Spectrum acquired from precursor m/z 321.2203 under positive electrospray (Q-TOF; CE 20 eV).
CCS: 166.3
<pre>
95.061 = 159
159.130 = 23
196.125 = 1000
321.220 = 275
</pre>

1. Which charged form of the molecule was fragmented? [M+H]+
2. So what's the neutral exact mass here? 320.2125
3. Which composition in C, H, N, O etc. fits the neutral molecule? C16H25FN6
4. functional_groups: tertiary amine; pyrrolidine; pyrazole
5. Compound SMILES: CN(CCn1cccn1)CC1CC(F)CN1Cc1ccnn1C
